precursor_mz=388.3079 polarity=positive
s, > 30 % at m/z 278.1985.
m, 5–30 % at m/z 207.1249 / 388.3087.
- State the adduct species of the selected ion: [M+H]+
- Candidate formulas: C19H38FN5O2 (-0.9 ppm), C22H37N5O (+2.1 ppm), C21H42ClN3O (-2.6 ppm), C22H45NS2 (+3.3 ppm), C21H41NO5 (+5.6 ppm); 9 CHNOPSFCl formulas within 10 ppm
- What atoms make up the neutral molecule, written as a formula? C22H37N5O
- Main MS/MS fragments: 278.1985 C14H24N5O+; 207.1249 C10H15N4O+
- Which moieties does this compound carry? amide, pyrrolidine
- SMILES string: CCC1(C)CCN(c2nnc(C(=O)N3CCCC3)n2CCC(C)(C)C2CC2)C1
- MS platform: Bruker timsTOF Pro 2
- Which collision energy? 40 eV
- Collision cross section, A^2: 202.3
